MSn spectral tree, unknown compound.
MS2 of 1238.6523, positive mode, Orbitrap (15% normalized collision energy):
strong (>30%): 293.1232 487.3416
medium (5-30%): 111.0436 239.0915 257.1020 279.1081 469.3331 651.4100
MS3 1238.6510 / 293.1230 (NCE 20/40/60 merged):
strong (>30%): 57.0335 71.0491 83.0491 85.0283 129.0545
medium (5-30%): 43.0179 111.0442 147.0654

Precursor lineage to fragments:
C59H100NO26+, minus C47H79NO18 gives C12H21O8+
Which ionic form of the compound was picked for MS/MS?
[M+NH4]+
Top-ranked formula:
C59H96O26
Likely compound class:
Terpene glycosides
Report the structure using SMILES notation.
CC1OC(OC2C(O)COC(OC3C(C)OC(OC4C(OC(=O)C56CCC(C)(C)CC5C5=CCC7C8(C)CC(O)C(OC9OC(C)C(O)C(O)C9O)C(C)(CO)C8CCC7(C)C5(C)CC6O)OC(C)C(O)C4O)C(O)C3O)C2O)C(O)C(O)C1O
Which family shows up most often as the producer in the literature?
Asteraceae
